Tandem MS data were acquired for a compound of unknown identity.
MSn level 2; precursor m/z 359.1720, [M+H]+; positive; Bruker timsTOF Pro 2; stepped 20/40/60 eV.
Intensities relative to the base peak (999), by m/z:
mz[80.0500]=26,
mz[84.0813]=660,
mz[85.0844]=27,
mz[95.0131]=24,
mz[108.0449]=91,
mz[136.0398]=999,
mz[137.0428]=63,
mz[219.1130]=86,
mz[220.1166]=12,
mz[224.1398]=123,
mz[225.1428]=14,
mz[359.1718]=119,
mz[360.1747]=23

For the [M+H]+ case the neutral comes to 359.1720 - 1.0073 = 358.1647 Da.
Got 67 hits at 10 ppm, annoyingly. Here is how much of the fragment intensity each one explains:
C11H22N10O2S -0.2 ppm, 98%
C15H23FN4O5 -1.5 ppm, 98%
C18H22N4O4 +1.7 ppm, 97%
C16H27N2O5P -2.9 ppm, 98%
Tied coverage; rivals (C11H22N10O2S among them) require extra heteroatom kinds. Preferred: C18H22N4O4, +1.7 ppm, RDBE 10.
Fragment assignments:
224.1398 C11H18N3O2+, loss of C7H5NO2
219.1130 C12H15N2O2+, loss of C6H8N2O2
136.0398 C7H6NO2+, loss of C11H17N3O2
108.0449 C6H6NO+, loss of C12H17N3O3
84.0813 C5H10N+, loss of C13H13N3O4; tetrahydropyridinium (piperidine type)
Annotated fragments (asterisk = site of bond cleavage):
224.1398 *N1CCCCC1c1nnc(C2CCCO2)o1
219.1130 *C1CCCCN1C(=O)c1ccc(O)nc1C
136.0398 *C(=O)c1ccc(O)nc1C
108.0449 *c1ccc(O)nc1C
Our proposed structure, Cc1nc(O)ccc1C(=O)N1CCCCC1c1nnc(C2CCCO2)o1, matches the formula C18H22N4O4.
